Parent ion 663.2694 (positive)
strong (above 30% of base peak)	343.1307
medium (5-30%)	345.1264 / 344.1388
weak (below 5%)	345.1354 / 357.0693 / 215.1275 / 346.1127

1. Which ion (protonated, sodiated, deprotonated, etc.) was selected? [2M+Na]+
2. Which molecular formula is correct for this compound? C16H21ClN4O
3. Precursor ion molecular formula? C32H42Cl2N8NaO2+
4. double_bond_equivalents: 8
5. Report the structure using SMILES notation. CCc1nnc(CN2CCC(Oc3ccccc3Cl)C2)n1C
6. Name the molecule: 3-{[3-(2-chlorophenoxy)pyrrolidin-1-yl]methyl}-5-ethyl-4-methyl-4H-1,2,4-triazole
7. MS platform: Bruker timsTOF Pro 2
8. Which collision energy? 20/40/60 eV combined
9. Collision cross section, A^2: 231.6
